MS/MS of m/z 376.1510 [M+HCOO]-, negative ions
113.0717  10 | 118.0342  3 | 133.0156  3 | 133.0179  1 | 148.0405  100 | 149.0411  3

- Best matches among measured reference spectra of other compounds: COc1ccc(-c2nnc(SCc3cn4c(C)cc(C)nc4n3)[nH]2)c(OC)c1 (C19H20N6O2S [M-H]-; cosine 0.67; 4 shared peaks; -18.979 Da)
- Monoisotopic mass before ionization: 331.1532
- What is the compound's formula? C17H21N3O4
- Elucidated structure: COc1cc(C#N)ccc1OCCCC(=O)N1CCC(C(N)=O)C1
- Name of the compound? 1-[4-(4-cyano-2-methoxyphenoxy)butanoyl]pyrrolidine-3-carboxamide
- MS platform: Bruker timsTOF Pro 2
- Which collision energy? 20 eV
- CCS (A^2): 191.1
